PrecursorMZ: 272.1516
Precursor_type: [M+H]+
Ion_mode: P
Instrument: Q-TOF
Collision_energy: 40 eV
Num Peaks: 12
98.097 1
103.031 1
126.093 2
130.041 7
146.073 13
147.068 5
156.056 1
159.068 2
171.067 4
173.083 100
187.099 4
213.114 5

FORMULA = C14H17N5O
SMILES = CCC1C(=O)N(C)CCN1c1ccc2nccnc2n1
